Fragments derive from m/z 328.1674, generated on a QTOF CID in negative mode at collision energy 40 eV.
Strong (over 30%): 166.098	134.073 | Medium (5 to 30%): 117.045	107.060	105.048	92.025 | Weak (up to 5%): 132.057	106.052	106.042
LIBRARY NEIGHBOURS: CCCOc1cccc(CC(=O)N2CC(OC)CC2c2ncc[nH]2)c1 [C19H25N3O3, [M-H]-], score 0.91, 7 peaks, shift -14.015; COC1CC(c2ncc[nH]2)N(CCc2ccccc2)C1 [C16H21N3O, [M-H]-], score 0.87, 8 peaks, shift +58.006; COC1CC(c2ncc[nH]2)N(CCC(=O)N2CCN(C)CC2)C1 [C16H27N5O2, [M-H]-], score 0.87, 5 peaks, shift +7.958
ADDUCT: [M-H]-
FORMULA: C18H23N3O3
FRAGMENTS: 166.098 C8H12N3O-, 134.073 C7H8N3-, 132.057 C7H6N3-, 117.045 C7H5N2-, 107.060 C6H7N2-, 92.025 C4H2N3-
RDBE: 9
SMILES: COCc1cccc(CC(=O)N2CC(OC)CC2c2ncc[nH]2)c1
